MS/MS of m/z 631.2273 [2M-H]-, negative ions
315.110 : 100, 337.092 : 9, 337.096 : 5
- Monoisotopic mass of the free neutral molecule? 316.1172
- Give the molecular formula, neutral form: C15H16N4O4
- Exercise: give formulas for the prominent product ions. 315.110 C15H15N4O4-
- Instrument: Bruker timsTOF Pro 2
- Energy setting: 40 eV
- CCS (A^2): 241.6
